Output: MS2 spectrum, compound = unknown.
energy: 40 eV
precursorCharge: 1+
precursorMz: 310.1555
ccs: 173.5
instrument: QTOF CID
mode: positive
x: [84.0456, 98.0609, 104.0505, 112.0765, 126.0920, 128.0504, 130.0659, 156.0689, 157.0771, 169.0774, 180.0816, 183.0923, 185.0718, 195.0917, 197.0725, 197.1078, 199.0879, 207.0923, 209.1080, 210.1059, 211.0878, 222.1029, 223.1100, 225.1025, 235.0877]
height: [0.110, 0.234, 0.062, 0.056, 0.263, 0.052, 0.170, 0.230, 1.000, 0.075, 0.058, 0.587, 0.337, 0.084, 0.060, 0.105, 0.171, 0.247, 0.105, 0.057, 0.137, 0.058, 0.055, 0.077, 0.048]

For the [M+H]+ case the neutral comes to 310.1555 - 1.0073 = 309.1482 Da.
At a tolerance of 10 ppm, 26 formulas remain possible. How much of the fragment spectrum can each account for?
C9H21FN7O2P +1.2 ppm, 97%
C18H19N3O2 +1.6 ppm, 100%
C8H17F2N9O2 +2.9 ppm, 100%
C11H16FN9O +6.6 ppm, 100%
Candidate C18H19N3O2 preferred (+1.6 ppm, RDBE 11); candidates such as C8H17F2N9O2 achieve the same coverage only with more heteroatom kinds.
Subformula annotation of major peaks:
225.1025 C14H13N2O+, loss of C4H7NO
211.0878 C13H11N2O+, loss of C5H9NO
199.0879 C12H11N2O+, loss of C6H9NO
185.0718 C11H9N2O+, loss of C7H11NO
157.0771 C10H9N2+, loss of C8H11NO2
156.0689 C10H8N2+, loss of C8H12NO2
126.0920 C7H12NO+, loss of C11H8N2O
98.0609 C5H8NO+, loss of C13H12N2O
84.0456 C4H6NO+, loss of C14H14N2O
Suggested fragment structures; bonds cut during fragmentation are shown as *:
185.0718 *C(=O)c1cnnc(-c2ccccc2)c1
157.0771 *c1cnnc(-c2ccccc2)c1
156.0689 *c1cnnc(-c2ccccc2)c1
126.0920 *N1CCCOCC12CC2
Final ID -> O=C(c1cnnc(-c2ccccc2)c1)N1CCCOCC12CC2 | C18H19N3O2
Isomers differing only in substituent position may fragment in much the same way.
